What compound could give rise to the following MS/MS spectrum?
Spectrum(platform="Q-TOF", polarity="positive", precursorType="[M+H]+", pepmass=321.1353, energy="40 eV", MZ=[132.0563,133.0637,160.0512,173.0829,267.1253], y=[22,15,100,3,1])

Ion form [M+H]+; neutral M computed as 321.1353 - 1.0073 = 320.1280.
There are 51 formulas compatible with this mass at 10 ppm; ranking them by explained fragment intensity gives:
C11H16N10S 0.0 ppm, 100%
C18H16N4O2 +2.2 ppm, 100%
C17H20O6 +6.4 ppm, 100%
NOTE: C18H16N4O2 and C17H20O6 tie on coverage -> reporting C18H16N4O2 (+2.2 ppm, RDBE 13)
Diagnostic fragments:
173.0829 C9H9N4+, loss of C9H8O2
160.0512 C8H6N3O+, loss of C10H11NO
133.0637 C9H9O+, loss of C9H8N4O
132.0563 C7H6N3+, loss of C11H11NO2
Thus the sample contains N,3-dimethyl-N-[4-(prop-2-yn-1-yloxy)phenyl]-3H-imidazo[4,5-b]pyridine-6-carboxamide (C18H16N4O2), drawn as c1(N(C)C(=O)c2cnc3c(c2)ncn3C)ccc(OCC#C)cc1.
